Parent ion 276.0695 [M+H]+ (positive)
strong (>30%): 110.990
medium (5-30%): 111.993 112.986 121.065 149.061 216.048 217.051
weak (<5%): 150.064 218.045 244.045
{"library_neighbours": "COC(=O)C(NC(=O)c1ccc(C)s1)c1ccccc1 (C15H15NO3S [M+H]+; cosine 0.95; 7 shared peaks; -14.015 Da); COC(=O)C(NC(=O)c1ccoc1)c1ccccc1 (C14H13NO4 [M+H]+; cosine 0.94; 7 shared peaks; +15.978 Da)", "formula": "C14H13NO3S", "fragments": "216.048 C12H10NOS+, 149.061 C9H9O2+, 121.065 C8H9O+, 110.990 C5H3OS+", "smiles": "c1ccccc1C(NC(=O)c1ccsc1)C(=O)OC", "instrument": "Bruker timsTOF Pro 2", "collision_energy": "20 eV", "ccs": "158.7"}
